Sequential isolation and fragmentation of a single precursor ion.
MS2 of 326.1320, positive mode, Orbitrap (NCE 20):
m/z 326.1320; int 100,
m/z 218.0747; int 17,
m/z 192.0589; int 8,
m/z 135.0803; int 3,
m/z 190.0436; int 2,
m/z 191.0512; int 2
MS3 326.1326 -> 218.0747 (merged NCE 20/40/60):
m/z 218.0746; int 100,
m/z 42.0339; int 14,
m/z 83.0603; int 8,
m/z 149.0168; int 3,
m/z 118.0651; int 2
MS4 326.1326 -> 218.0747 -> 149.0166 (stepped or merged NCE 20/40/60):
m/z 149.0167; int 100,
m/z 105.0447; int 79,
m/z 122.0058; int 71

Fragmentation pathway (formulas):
C18H20N3OS+ -(C7H8O)-> C11H12N3S+
Q: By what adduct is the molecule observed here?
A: [M+H]+
Q: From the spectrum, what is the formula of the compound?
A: C18H19N3OS
Q: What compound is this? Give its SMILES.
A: Cc1ccccc1OCCSc1nnc(C)n1-c1ccccc1
